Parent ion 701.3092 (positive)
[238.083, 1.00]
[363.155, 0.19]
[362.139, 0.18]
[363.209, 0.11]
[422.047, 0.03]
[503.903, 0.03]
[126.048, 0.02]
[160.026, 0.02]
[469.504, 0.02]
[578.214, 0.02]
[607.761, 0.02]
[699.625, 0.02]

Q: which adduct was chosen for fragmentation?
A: [2M+Na]+
Q: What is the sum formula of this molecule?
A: C19H21N3O3
Q: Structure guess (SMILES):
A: COc1ccnc(NC(=O)C(c2ccccc2)N2CCCCC2=O)c1
Q: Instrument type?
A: Bruker timsTOF Pro 2
Q: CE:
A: 60 eV
